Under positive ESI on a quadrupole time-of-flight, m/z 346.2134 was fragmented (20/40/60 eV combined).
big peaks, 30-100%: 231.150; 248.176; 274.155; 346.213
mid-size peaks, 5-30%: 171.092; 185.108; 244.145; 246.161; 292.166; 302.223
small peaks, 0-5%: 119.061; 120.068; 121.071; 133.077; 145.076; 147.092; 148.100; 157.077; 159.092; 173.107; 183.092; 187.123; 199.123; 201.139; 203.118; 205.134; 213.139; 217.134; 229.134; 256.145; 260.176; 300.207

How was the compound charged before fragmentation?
[M+H]+
Uncharged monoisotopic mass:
345.2052
Precursor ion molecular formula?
C19H28N3O3+
What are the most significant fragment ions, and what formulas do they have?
274.155 C15H20N3O2+; 248.176 C14H22N3O+; 231.150 C14H19N2O+
Q: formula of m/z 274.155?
C15H20N3O2+
To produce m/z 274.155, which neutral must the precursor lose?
C4H8O
From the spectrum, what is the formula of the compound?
C19H27N3O3
How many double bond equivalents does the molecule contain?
8
Substructures:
carbamate; piperidine; pyrimidine
In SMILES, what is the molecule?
O=C(OCC1CC1)N1CCC(c2nccc(C3CCOCC3)n2)CC1
Name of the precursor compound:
cyclopropylmethyl 4-[4-(oxan-4-yl)pyrimidin-2-yl]piperidine-1-carboxylate
